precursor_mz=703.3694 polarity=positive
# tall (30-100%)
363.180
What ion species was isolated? [2M+Na]+
How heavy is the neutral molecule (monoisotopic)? 340.1899
Provide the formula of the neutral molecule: C19H24N4O2
Which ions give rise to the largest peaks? 363.180 C19H24N4NaO2+
Which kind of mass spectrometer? Bruker timsTOF Pro 2
Which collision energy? 20 eV
Collision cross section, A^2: 269.5
